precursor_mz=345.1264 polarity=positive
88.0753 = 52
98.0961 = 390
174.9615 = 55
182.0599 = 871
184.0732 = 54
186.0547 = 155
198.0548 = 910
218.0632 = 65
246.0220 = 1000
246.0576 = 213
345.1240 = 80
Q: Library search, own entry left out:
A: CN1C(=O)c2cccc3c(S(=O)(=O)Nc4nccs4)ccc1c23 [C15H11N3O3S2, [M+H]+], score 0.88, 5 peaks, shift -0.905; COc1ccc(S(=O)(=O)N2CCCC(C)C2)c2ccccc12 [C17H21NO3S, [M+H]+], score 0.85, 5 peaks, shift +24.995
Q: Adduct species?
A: [M+H]+
Q: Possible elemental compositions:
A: C15H24ClF3OS (+0.8 ppm), C18H20N2O3S (-1.0 ppm), C26H16O (-2.9 ppm), C18H23ClF2S (+4.1 ppm); 39 CHNOPSFCl formulas within 5 ppm
Q: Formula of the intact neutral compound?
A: C18H20N2O3S
Q: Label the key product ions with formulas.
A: 246.0576 C13H12NO2S+; 246.0220 C12H8NO3S+; 218.0632 C12H12NOS+; 182.0599 C12H8NO+; 98.0961 C6H12N+
Q: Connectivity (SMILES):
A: CN1C(=O)c2cccc3c(S(=O)(=O)N4CCCCCC4)ccc1c23
Q: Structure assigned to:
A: 6-(1-azepanylsulfonyl)-1-methylbenzo[cd]indol-2(1H)-one
Q: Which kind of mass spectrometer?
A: Orbitrap ID-X
Q: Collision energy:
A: 30% (normalized)
